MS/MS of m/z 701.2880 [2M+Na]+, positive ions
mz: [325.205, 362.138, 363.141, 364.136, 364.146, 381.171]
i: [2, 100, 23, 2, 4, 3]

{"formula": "C17H22FNO5", "instrument": "Bruker timsTOF Pro 2", "collision_energy": "20/40/60 eV combined", "ccs": "246.2"}
